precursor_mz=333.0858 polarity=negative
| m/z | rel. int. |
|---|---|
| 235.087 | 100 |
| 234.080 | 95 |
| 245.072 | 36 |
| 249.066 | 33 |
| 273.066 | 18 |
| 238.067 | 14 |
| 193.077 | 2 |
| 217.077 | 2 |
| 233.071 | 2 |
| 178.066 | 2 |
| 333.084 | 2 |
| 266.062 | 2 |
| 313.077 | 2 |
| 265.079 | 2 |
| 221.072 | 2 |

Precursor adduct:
[M-H]-
What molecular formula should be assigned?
C17H13F3N2O2
What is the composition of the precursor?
C17H12F3N2O2-
Which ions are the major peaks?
273.066 C17H9N2O2-; 249.066 C15H9N2O2-; 245.072 C16H9N2O-; 235.087 C15H11N2O-; 234.080 C15H10N2O-
Translate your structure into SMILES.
O=c1[nH]c(COCC(F)(F)F)nc2ccc(-c3ccccc3)cc12
Identify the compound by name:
6-phenyl-2-[(2,2,2-trifluoroethoxy)methyl]-3,4-dihydroquinazolin-4-one
Which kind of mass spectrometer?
Bruker timsTOF Pro 2
Energy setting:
40 eV
CCS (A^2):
188.5
